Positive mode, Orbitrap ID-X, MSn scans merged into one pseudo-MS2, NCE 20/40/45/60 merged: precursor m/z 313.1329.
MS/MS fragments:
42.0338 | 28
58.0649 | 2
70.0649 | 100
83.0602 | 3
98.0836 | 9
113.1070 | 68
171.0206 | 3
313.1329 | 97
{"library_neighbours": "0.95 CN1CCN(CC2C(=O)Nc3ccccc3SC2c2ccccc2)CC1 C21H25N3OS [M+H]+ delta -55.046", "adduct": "[M+H]+", "candidate_formulas": "C13H20N4O3S (0.0 ppm), C14H26Cl2O3 (-0.9 ppm), C13H17F5N2O (-1.5 ppm), C21H16N2O (-2.0 ppm), C12H24O7S (+4.3 ppm); 19 CHNOPSFCl formulas within 5 ppm", "formula": "C13H20N4O3S", "precursor_ion": "C13H21N4O3S+", "rdbe": "6", "smiles": "CN1CCN(CC(=O)Nc2ccc(S(N)(=O)=O)cc2)CC1"}
